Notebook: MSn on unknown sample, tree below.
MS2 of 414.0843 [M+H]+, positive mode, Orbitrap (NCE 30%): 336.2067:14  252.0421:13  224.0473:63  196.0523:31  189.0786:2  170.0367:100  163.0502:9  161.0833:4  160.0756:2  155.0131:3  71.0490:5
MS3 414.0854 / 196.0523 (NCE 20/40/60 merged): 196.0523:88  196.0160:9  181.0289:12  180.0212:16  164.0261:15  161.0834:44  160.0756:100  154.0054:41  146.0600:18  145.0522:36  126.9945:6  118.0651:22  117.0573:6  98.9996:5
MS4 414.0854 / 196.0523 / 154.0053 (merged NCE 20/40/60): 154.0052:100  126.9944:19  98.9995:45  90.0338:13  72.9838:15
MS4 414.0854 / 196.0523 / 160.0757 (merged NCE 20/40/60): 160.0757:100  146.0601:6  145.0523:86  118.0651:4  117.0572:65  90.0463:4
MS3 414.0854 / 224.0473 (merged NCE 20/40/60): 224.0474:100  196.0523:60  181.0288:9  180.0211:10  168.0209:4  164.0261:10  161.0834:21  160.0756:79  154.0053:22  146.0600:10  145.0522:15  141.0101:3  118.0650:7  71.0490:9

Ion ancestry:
C20H17ClN3O5+, minus C10H6N2O4 gives C10H11ClNO+, minus C3H6 gives C7H5ClNO+
C20H17ClN3O5+, minus C10H6N2O4 gives C10H11ClNO+, minus ClH gives C10H10NO+
C20H17ClN3O5+, minus C9H6N2O3 gives C11H11ClNO2+
Question: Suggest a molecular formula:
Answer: C20H16ClN3O5
Question: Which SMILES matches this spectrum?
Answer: COc1ccc(Cl)cc1N1CC(c2nc(-c3ccc4c(c3)OCO4)no2)CC1=O
